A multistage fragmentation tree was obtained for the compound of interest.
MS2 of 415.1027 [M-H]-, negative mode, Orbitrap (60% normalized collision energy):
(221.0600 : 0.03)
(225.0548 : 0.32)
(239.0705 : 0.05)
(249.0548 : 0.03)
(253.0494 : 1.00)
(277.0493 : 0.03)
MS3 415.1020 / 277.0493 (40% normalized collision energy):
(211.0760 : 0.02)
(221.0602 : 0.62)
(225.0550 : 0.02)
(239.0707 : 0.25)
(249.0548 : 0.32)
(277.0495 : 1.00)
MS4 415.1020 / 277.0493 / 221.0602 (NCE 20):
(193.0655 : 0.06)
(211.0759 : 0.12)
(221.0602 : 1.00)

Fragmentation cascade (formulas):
C21H19O9-, minus C4H10O5 gives C17H9O4-, minus C2O2 gives C15H9O2-
1. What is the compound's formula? C21H20O9
2. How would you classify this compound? Anthracenes / Anthraquinones
3. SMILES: Cc1cc(OC2OC(CO)C(O)C(O)C2O)c2c(c1)C(=O)c1cccc(O)c1C2=O
4. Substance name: Chrysophanein
